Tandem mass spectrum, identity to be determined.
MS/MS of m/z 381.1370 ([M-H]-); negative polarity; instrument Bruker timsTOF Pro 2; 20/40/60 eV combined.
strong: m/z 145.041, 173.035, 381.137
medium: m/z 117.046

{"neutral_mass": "382.1441", "precursor_ion": "C20H18FN4O3-", "fragments": "173.035 C9H5N2O2-; 145.041 C8H5N2O-; 117.046 C7H5N2-", "formula": "C20H19FN4O3", "rdbe": "13", "groups": "amide; benzene ring; piperazine; imidazole; aryl fluoride", "smiles": "O=C(Cn1c(=O)[nH]c2ccccc21)N1CCN(C(=O)c2cccc(F)c2)CC1", "name": "1-{2-[4-(3-fluorobenzoyl)piperazin-1-yl]-2-oxoethyl}-2,3-dihydro-1H-1,3-benzodiazol-2-one"}
